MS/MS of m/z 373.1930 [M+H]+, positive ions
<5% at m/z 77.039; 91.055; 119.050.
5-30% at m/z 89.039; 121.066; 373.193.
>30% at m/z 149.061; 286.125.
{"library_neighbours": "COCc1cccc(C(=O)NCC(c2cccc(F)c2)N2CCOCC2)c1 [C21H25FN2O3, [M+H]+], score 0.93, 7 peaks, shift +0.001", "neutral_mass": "372.1849", "formula": "C21H25FN2O3", "precursor_ion": "C21H26FN2O3+", "fragments": "286.125 C17H17FNO2+", "neutral_losses": "C4H9NO (morpholine) to 286.125", "smiles": "COCc1cccc(C(=O)NCC(c2ccc(F)cc2)N2CCOCC2)c1", "instrument": "Bruker timsTOF Pro 2", "collision_energy": "20/40/60 eV combined", "ccs": "193.3"}
